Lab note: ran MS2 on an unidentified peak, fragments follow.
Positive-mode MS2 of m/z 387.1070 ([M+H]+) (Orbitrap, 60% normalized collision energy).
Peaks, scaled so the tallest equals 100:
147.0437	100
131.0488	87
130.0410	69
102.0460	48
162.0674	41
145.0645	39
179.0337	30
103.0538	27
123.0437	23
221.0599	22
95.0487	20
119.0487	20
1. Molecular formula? C20H18O8
2. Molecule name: Cleomiscosin A
3. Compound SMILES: c1(O)ccc(C2Oc3c(OC)cc4ccc(=O)oc4c3OC2CO)cc1OC
4. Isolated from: Hibiscus taiwanensis, Brucea javanica, Jatropha multifida and 9 more
